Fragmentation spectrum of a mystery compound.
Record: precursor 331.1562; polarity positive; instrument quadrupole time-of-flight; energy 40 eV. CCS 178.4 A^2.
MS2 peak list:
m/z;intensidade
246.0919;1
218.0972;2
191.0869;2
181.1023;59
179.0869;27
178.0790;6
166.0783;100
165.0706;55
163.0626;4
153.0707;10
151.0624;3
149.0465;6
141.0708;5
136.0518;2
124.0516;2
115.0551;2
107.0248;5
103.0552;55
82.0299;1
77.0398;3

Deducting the [M+H]+ adduct from the precursor gives 331.1562 - 1.0073 = 330.1489 Da.
Searched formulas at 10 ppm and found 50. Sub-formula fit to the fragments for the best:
C17H19FN4O2 -0.8 ppm, 99%
C20H18N4O +2.6 ppm, 99%
C10H16F2N10O +3.8 ppm, 99%
C17H22N4OS -7.6 ppm, 98%
Parsimony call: C20H18N4O (+2.6 ppm, RDBE 14) beats C17H19FN4O2, which covers the fragments equally but needs more heteroatom kinds.
Which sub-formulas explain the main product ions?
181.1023 C14H13+, loss of C6H6N4O
179.0869 C14H11+, loss of C6H8N4O
178.0790 C14H10+, loss of C6H9N4O
166.0783 C13H10+, loss of C7H9N4O
165.0706 C13H9+, loss of C7H10N4O
163.0626 C7H7N4O+, loss of C13H12
149.0465 C6H5N4O+, loss of C14H14
103.0552 C8H7+, loss of C12H12N4O
77.0398 C6H5+, loss of C14H14N4O; phenyl
Possible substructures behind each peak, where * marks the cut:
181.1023 *CC(c1ccccc1)c1ccccc1
179.0869 *CC(c1ccccc1)c1ccccc1
166.0783 *C(c1ccccc1)c1ccccc1
165.0706 *C(c1ccccc1)c1ccccc1
Best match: Cc1noc2ncnc(NCC(c3ccccc3)c3ccccc3)c12 [C20H18N4O]
